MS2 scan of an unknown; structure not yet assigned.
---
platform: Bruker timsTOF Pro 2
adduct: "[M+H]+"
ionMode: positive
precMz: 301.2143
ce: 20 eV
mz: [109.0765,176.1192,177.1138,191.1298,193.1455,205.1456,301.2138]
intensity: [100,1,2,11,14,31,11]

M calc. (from [M+H]+): 301.2143 - 1.0073 = 300.2070 Da
10 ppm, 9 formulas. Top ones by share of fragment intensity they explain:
C13H25FN6O -1.2 ppm, 72%
C16H24N6 +2.6 ppm, 100%
C15H29ClN4 -3.5 ppm, 63%
C15H28N2O4 +7.0 ppm, 63%
C13H28N6S -8.6 ppm, 72%
The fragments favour C16H24N6 (+2.6 ppm; RDBE 8).
Taking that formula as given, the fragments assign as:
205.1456 C11H17N4+, loss of C5H8N2
193.1455 C10H17N4+, loss of C6H8N2
191.1298 C10H15N4+, loss of C6H10N2
109.0765 C6H9N2+, loss of C10H16N4
Observed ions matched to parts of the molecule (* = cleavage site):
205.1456 *CN1CCCC1c1ccc(N(C)C)nn1
193.1455 *N1CCCC1c1ccc(N(C)C)nn1
191.1298 *N1CCCC1c1ccc(N(C)C)nn1
109.0765 *Cc1cnn(C)c1C
Result: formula C16H24N6, SMILES Cc1c(CN2CCCC2c2ccc(N(C)C)nn2)cnn1C
Isomeric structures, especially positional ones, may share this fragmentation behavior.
